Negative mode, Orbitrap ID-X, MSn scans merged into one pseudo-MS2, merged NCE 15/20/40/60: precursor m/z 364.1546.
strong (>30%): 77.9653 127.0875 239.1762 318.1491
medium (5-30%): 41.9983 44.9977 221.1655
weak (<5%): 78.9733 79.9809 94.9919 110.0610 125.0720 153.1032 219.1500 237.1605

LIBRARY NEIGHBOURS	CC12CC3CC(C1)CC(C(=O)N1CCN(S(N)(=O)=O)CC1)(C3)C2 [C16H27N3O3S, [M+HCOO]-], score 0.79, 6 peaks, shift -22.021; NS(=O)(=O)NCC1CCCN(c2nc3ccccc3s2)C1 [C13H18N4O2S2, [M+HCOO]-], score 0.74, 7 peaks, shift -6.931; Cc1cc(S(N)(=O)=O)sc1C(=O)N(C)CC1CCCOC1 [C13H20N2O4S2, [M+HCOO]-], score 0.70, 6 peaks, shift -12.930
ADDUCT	[M+HCOO]-
NEUTRAL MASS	319.1566
CANDIDATE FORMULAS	C13H25N3O4S (-0.6 ppm), C12H23FN5O2P (-3.0 ppm), C14H26FN3S2 (+3.7 ppm); 15 CHNOPSFCl formulas within 5 ppm
FORMULA	C13H25N3O4S
DIAGNOSTIC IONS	41.9983 = cyanate
SMILES	NS(=O)(=O)N1CCC(C(=O)NC2CCC(CO)CC2)CC1
